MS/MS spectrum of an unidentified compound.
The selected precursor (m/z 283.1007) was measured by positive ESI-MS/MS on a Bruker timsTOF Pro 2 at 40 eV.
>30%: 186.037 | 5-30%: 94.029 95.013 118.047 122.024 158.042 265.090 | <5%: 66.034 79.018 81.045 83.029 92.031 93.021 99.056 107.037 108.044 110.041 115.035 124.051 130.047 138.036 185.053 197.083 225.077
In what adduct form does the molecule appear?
[M+H]+
Determine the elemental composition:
C12H12F2N4O2
Which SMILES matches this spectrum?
Cc1cnc(NC(=O)c2ccc(OCC(F)F)nc2)[nH]1
